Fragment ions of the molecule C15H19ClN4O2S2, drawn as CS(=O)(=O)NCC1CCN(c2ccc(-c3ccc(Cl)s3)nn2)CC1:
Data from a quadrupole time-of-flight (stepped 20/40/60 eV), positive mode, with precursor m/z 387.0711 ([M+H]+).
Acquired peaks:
Strong [30-100%]	387.0721 [C15H20ClN4O2S2+]
Medium [5-30%]	196.9947; 224.0069; 236.0061; 238.0208 [C10H9ClN3S+]
Weak [0-5%]	212.0061; 264.0366 [C12H11ClN3S+]; 278.0523 [C13H13ClN3S+]
